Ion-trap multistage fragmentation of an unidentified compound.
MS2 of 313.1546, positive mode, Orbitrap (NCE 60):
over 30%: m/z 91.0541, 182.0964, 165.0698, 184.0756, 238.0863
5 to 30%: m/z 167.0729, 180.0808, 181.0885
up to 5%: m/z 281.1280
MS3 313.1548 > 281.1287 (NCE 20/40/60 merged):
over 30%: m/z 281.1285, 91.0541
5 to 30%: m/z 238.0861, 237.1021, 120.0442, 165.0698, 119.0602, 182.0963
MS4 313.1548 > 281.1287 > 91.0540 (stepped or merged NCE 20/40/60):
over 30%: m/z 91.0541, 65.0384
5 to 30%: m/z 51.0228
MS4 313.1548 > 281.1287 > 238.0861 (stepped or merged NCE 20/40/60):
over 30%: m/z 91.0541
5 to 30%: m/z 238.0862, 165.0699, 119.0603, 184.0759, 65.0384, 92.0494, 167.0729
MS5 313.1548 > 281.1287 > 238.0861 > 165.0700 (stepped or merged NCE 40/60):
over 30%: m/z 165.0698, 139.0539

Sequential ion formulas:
C18H21N2O3+ -(CH4O)-> C17H17N2O2+ -(C10H10N2O2)-> C7H7+
C18H21N2O3+ -(CH4O)-> C17H17N2O2+ -(C2H5N)-> C15H12NO2+
Question: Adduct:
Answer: [M+H]+
Question: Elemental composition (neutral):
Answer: C18H20N2O3
Question: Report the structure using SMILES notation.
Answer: COCCNC(=O)c1cccc(NC(=O)Cc2ccccc2)c1
